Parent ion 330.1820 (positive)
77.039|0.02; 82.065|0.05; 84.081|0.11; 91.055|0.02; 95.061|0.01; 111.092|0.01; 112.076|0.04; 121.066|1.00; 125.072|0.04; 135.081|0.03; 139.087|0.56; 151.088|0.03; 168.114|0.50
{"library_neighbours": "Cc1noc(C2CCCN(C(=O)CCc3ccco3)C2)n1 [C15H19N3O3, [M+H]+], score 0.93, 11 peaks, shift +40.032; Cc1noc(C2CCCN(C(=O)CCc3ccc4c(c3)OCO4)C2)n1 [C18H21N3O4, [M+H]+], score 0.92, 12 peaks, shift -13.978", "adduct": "[M+H]+", "neutral_mass": "329.1739", "formula": "C18H23N3O3", "fragments": "168.114 C8H14N3O+, 139.087 C7H11N2O+, 125.072 C6H9N2O+, 121.066 C8H9O+, 112.076 C6H10NO+, 84.081 C5H10N+, 82.065 C5H8N+", "groups": "amide; methoxy; benzene ring; piperidine", "name": "3-(4-methoxyphenyl)-1-[3-(3-methyl-1,2,4-oxadiazol-5-yl)piperidin-1-yl]propan-1-one", "smiles": "c1cc(CCC(=O)N2CCCC(c3nc(C)no3)C2)ccc1OC", "instrument": "Bruker timsTOF Pro 2", "collision_energy": "40 eV", "ccs": "169.2"}
